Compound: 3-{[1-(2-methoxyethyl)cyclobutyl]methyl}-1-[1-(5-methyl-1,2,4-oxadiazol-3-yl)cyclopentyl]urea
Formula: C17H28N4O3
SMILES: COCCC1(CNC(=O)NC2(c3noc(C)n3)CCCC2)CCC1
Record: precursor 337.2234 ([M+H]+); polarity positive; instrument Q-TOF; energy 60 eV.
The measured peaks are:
65.039, 6 (C5H5+); 67.054, 40 (C5H7+); 77.039, 3 (C6H5+); 79.054, 4 (C6H7+)
82.066, 17 (C5H8N+); 84.081, 40 (C5H10N+); 91.054, 4 (C7H7+); 92.050, 12 (C6H6N+)
93.070, 9 (C7H9+); 95.086, 26 (C7H11+); 109.076, 100 (C6H9N2+); 151.087, 28 (C8H11N2O+)
